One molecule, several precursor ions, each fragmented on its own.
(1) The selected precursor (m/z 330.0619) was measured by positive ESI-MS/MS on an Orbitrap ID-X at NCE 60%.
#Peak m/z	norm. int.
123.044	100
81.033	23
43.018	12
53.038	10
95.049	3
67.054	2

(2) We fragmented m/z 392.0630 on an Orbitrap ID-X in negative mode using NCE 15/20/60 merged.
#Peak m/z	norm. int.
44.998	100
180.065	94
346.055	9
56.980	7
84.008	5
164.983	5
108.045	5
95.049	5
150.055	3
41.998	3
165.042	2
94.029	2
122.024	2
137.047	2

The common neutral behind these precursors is 347.0652 from 330.0619 as [M+H-H2O]+; 347.0648 from 392.0630 as [M+HCOO]-.
FORMULA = C17H17NO3S2
FRAGMENTS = from the [M+H-H2O]+ precursor, 123.044 C7H7O2+; 95.049 C6H7O+; 81.033 C5H5O+; 53.038 C4H5+; 43.018 C2H3O+
SMILES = Cc1cc(C(=O)NCC(O)c2ccc(-c3cccs3)s2)c(C)o1
